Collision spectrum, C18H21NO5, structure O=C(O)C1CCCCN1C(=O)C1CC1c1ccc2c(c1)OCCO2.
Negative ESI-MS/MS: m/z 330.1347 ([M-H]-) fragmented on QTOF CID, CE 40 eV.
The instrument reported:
- +++ >30%: 128.0717; 146.0375; 173.0244; 216.1030
- ++ 5-30%: 135.0451; 145.0298; 150.0927; 171.0454; 175.0394; 188.1076; 189.1150; 200.0849; 201.0561; 202.1230; 212.1076; 214.1235; 228.1038; 230.1179; 240.1045; 258.1134
